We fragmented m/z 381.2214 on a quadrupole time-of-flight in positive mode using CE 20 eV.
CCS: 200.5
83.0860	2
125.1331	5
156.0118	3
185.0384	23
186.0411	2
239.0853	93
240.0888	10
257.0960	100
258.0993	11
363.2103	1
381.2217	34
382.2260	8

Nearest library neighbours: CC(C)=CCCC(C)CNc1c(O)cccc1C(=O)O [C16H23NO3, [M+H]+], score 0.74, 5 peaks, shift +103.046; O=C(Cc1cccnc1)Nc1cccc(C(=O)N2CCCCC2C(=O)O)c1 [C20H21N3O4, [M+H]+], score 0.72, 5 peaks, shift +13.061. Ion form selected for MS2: [M+H]+. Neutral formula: C20H32N2O3S. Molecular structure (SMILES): CC(C)C1CCCC(Nc2cccc(S(=O)(=O)N3CCC(O)CC3)c2)C1.
